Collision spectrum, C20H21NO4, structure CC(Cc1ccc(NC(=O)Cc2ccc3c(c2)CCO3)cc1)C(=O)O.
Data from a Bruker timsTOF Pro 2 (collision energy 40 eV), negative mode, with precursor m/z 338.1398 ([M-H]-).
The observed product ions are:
Dominant (>30%) | 134.0974 [C9H12N-], 159.0458 [C10H7O2-], 204.0669 [C11H10NO3-]
Intermediate (5-30%) | 73.0304 [C3H5O2-], 92.0510 [C6H6N-], 106.0664 [C7H8N-], 132.0812 [C9H10N-], 133.0657 [C9H9O-], 160.0763 [C10H10NO-], 178.0871 [C10H12NO2-], 252.1030 [C16H14NO2-], 266.1187 [C17H16NO2-], 292.1334 [C19H18NO2-], 294.1503 [C19H20NO2-], 338.1397 [C20H20NO4-]
Minor (<5%) | 132.0447 [C8H6NO-]
Collision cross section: 176.6
